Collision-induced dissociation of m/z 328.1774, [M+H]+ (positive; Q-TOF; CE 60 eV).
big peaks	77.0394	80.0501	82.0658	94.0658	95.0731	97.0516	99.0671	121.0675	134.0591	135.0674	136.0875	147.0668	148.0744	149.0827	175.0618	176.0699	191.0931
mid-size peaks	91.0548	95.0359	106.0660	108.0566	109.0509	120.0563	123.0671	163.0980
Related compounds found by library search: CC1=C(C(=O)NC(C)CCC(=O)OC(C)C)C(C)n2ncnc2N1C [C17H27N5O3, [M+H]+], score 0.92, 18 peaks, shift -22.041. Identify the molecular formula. C17H21N5O2. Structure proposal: CC1=C(C(=O)NCCOc2ccccc2)C(C)n2ncnc2N1C.
